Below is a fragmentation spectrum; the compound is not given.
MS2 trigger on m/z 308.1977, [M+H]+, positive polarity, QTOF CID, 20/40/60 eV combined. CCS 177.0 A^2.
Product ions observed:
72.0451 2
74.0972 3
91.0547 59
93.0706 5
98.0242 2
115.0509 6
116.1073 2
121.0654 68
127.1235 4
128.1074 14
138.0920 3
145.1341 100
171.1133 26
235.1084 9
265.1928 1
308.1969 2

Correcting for [M+H]+, the parent compound comes out at 308.1977 - 1.0073 = 307.1904 Da.
Mass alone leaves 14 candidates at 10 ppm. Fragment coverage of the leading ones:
C16H25N3O3 +2.7 ppm, 100%
C10H26N7O2P +6.1 ppm, 58%
C9H22FN9O2 +7.7 ppm, 55%
Best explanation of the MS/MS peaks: C16H25N3O3 (+2.7 ppm, RDBE 6).
Main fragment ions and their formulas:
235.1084 C12H15N2O3+, loss of C4H11N
171.1133 C8H15N2O2+, loss of C8H11NO
145.1341 C7H17N2O+, loss of C9H9NO2
128.1074 C7H14NO+, loss of C9H12N2O2
121.0654 C8H9O+, loss of C8H17N3O2
115.0509 C4H7N2O2+, loss of C12H19NO
91.0547 C7H7+, loss of C9H19N3O3; benzyl/tropylium
Here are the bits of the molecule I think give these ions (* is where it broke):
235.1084 *C(=O)CCNC(=O)NCc1ccccc1OC
171.1133 *C(=O)NCCC(=O)NC(C)CC
145.1341 *NCCC(=O)NC(C)CC
128.1074 *CCC(=O)NC(C)CC
Matched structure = N-(butan-2-yl)-3-({[(2-methoxyphenyl)methyl]carbamoyl}amino)propanamide, C16H25N3O3, CCC(C)NC(=O)CCNC(=O)NCc1ccccc1OC
